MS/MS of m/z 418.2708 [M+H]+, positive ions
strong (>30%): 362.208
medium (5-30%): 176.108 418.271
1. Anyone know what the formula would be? C23H35N3O4
2. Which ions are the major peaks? 362.208 C19H28N3O4+; 176.108 C11H14NO+
3. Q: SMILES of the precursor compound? CN(Cc1ccccc1N1CCOCC1)C(=O)C1CCCN(C(=O)OC(C)(C)C)C1
4. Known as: tert-butyl 3-[methyl({[2-(morpholin-4-yl)phenyl]methyl})carbamoyl]piperidine-1-carboxylate
5. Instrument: Bruker timsTOF Pro 2
6. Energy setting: 20 eV
7. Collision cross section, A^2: 199.2
